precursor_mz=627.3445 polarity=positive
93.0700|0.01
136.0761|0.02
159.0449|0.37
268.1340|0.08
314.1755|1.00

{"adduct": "[2M+H]+", "neutral_mass": "313.1678", "formula": "C19H23NO3", "fragments": "314.1755 C19H24NO3+; 268.1340 C17H18NO2+; 159.0449 C10H7O2+", "smiles": "CCOC1CC2(CCN(C(=O)c3c(C)oc4ccccc34)C2)C1", "name": "2-ethoxy-6-(2-methyl-1-benzofuran-3-carbonyl)-6-azaspiro[3.4]octane", "instrument": "Bruker timsTOF Pro 2", "collision_energy": "stepped 20/40/60 eV", "ccs": "255.4"}
